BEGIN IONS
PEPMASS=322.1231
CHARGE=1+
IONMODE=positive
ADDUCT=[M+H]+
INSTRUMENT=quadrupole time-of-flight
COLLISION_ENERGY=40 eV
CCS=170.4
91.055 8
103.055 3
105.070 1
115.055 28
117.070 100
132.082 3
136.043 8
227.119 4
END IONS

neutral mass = 321.1147
precursor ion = C15H20N3O3S+
formula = C15H19N3O3S
smiles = CC(C)(NS(C)(=O)=O)c1noc(C2(c3ccccc3)CC2)n1
name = N-{2-[5-(1-phenylcyclopropyl)-1,2,4-oxadiazol-3-yl]propan-2-yl}methanesulfonamide
